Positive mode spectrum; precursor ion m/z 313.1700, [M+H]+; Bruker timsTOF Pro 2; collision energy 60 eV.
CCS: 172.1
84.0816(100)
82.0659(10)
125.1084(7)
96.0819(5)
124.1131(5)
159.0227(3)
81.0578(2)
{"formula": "C14H24N4O2S", "smiles": "CCC1CN2CCCC2CN1S(=O)(=O)c1cnn(CC)c1"}
